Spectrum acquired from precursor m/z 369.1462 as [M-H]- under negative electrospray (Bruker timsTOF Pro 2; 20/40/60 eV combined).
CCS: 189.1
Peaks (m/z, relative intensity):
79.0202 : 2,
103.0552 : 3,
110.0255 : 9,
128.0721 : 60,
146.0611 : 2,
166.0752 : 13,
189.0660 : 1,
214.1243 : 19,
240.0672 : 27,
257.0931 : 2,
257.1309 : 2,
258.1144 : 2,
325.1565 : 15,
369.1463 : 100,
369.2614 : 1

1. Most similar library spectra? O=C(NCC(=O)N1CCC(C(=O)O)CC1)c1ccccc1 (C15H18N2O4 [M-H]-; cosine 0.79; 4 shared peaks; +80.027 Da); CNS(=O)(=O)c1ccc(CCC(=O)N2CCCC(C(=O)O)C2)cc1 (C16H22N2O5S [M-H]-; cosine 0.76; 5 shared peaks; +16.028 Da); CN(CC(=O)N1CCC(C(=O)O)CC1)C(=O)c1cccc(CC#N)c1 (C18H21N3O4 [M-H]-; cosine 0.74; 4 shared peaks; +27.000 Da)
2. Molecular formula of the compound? C20H22N2O5
3. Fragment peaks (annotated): 325.1565 C19H21N2O3-, 240.0672 C14H10NO3-, 214.1243 C14H16NO-, 166.0752 C8H10N2O2-, 128.0721 C6H10NO2-, 110.0255 C5H4NO2-
4. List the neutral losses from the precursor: CO2 (carbon dioxide) to 325.1565
5. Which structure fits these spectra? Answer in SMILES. O=C(NC(Cc1ccccc1)C(=O)N1CCCC(C(=O)O)C1)c1ccco1
